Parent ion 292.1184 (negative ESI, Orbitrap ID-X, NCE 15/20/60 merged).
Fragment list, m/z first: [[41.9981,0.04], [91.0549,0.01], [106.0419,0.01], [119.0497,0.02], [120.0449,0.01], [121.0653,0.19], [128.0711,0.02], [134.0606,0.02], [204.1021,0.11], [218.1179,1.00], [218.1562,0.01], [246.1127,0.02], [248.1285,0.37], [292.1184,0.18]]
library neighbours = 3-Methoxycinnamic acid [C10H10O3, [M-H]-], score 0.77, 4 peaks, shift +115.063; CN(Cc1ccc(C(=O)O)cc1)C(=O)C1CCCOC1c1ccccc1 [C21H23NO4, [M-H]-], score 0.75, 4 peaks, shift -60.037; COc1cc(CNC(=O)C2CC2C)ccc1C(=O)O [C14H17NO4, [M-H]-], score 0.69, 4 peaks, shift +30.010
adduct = [M-H]-
neutral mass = 293.1263
formula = C15H19NO5
precursor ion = C15H18NO5-
smiles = COc1cc(C)c(C(=O)NCC2CCCO2)cc1C(=O)O
